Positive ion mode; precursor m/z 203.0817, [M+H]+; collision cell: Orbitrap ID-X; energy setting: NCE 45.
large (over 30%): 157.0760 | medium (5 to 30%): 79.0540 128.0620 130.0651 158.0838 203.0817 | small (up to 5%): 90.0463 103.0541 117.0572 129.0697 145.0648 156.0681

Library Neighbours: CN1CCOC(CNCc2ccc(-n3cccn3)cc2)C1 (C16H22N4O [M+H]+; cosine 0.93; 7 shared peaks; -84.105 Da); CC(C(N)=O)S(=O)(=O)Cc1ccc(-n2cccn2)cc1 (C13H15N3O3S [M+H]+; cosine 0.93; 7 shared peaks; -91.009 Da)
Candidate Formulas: C11H10N2O2 (+1.0 ppm), C6H13F3N2S (-3.6 ppm), C8H14ClF3 (+4.0 ppm), C8H11FN2O3 (-4.7 ppm)
Formula: C11H10N2O2
Fragments: 158.0838 C10H10N2+; 157.0760 C10H9N2+; 103.0541 C8H7+; 79.0540 C6H7+
Neutral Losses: CH2O2 (formic acid (or H2O + CO)) to 157.0760
Smiles: O=C(O)Cc1ccc(-n2cccn2)cc1
